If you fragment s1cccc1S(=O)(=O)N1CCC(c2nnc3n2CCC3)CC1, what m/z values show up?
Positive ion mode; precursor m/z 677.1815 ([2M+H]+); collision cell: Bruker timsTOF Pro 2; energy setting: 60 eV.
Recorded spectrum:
110.073 4
136.087 6
339.094 100
CCS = 245.6
